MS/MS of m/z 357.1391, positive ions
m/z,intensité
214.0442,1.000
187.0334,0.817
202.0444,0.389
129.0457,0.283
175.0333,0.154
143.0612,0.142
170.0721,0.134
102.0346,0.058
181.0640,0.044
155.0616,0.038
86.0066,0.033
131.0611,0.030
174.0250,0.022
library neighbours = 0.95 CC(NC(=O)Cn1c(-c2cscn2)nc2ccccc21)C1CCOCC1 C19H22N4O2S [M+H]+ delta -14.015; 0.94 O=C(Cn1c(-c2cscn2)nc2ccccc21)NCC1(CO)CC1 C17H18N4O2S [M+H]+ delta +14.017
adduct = [M+H]+
formula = C18H20N4O2S
smiles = O=C(Cn1c(-c2cscn2)nc2ccccc21)NCC1CCOCC1
instrument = Bruker timsTOF Pro 2
collision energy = 60 eV
